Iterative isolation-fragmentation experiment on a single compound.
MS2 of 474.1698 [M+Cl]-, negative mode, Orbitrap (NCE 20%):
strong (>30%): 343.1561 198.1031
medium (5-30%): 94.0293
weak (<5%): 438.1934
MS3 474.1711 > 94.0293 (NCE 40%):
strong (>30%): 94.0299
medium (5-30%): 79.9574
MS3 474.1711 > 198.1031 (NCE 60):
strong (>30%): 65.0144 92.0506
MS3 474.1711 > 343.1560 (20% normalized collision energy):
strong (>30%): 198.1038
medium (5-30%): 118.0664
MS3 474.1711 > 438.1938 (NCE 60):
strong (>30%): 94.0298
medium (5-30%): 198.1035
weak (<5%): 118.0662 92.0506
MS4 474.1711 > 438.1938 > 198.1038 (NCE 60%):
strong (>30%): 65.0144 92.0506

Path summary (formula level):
C26H25ClN5O2- -(C21H21ClN4O)-> C5H4NO-
C26H25ClN5O2- -(C14H13ClN2O2)-> C12H12N3-
C26H25ClN5O2- -(C5H6ClNO)-> C21H19N4O-
C26H25ClN5O2- -(ClH)-> C26H24N5O2- -(C14H12N2O2)-> C12H12N3-
FORMULA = C26H25N5O2
NAME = 3-(3-cyclopropyl-1-phenyl-1H-pyrazol-5-yl)-1-[2-(2-oxo-1,2-dihydropyridin-1-yl)-1-phenylethyl]urea
SMILES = O=C(Nc1cc(C2CC2)nn1-c1ccccc1)NC(Cn1ccccc1=O)c1ccccc1
